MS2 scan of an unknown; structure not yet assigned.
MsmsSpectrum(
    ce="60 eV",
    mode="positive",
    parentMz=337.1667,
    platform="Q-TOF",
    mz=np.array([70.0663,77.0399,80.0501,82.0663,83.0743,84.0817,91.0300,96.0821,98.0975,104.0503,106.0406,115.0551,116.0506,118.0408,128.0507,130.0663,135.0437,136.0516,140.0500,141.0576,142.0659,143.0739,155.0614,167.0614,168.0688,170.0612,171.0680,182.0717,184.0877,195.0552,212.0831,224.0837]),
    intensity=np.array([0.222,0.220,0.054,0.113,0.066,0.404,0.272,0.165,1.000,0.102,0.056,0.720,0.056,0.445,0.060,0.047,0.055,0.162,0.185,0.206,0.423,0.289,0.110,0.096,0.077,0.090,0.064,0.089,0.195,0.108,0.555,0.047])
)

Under [M+H]+, neutral M equals 337.1667 - 1.0073 = 336.1594 Da.
Mass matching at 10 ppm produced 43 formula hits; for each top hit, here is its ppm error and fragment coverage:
C12H20N10S +0.3 ppm, 95%
C19H20N4O2 +2.4 ppm, 100%
C14H21ClN8 +4.9 ppm, 96%
C12H17FN10O +7.0 ppm, 100%
C14H18F2N8 -8.4 ppm, 96%
Fragment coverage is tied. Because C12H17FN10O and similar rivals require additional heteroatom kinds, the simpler C19H20N4O2 is chosen (+2.4 ppm; RDBE 12).
Top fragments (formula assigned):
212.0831 C12H10N3O+, loss of C7H11NO
142.0659 C10H8N+, loss of C9H13N3O2
118.0408 C6H4N3+, loss of C13H17NO2
98.0975 C6H12N+, loss of C13H9N3O2
84.0817 C5H10N+, loss of C14H11N3O2; tetrahydropyridinium (piperidine type)
Product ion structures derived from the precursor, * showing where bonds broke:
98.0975 *C1CCCN(C)C1
Annotation: CN1CCCC(c2nc(-c3ccc(Oc4ccccc4)nc3)no2)C1, C19H20N4O2
